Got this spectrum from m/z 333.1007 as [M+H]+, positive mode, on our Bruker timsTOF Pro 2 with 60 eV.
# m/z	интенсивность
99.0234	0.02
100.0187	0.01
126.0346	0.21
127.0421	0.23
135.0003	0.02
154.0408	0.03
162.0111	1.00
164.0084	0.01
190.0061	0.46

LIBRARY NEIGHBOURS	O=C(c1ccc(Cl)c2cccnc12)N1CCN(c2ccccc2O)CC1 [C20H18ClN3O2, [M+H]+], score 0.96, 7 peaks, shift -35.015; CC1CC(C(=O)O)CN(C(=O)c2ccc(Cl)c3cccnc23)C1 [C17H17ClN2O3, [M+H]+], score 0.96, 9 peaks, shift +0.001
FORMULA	C17H17ClN2O3
PRECURSOR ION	C17H18ClN2O3+
FRAGMENTS	190.0061 C10H5ClNO+; 162.0111 C9H5ClN+; 127.0421 C9H5N+; 126.0346 C9H4N+
SMILES	CC1(C(=O)O)CCCN(C(=O)c2ccc(Cl)c3cccnc23)C1
